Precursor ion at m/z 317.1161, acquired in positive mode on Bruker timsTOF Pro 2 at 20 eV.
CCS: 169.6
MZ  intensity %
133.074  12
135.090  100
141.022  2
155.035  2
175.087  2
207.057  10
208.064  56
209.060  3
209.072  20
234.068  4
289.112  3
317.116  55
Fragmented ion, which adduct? [M+Na]+
Anyone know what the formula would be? C12H18N6OS
Molecular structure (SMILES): CCN(CC(C)C#N)C(=O)CSc1nnnn1C1CC1
Compound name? N-(2-cyano-2-methylethyl)-2-[(1-cyclopropyl-1H-1,2,3,4-tetrazol-5-yl)sulfanyl]-N-ethylacetamide
